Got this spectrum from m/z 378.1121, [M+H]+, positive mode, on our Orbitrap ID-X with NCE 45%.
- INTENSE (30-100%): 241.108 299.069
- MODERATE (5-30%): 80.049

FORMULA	C20H16ClN5O
PRECURSOR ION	C20H17ClN5O+
GROUPS	ketone; guanidine; benzene ring; pyridine; aryl chloride
SMILES	O=C1CCCC2=C1C(c1ccccc1Cl)N1NC(c3ccncc3)=NC1=N2
